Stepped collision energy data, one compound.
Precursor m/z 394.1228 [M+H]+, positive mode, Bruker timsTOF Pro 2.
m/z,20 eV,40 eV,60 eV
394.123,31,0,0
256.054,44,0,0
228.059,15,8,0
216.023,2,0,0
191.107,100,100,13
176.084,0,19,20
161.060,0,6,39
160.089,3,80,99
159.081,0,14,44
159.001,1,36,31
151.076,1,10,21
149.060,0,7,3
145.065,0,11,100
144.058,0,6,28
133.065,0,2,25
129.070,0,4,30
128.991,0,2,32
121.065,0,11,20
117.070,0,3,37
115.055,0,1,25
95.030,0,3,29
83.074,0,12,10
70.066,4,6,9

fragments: 256.054 C12H12ClFNO2+, 228.059 C11H12ClFNO+, 161.060 C10H9O2+, 159.081 C11H11O+, 159.001 C7H5ClFO+, 145.065 C10H9O+, 133.065 C9H9O+, 129.070 C10H9+
formula: C20H21ClFNO4
smiles: O(CC(=O)N1CCCC1c1ccc(OC)c(OC)c1)c1ccc(F)cc1Cl
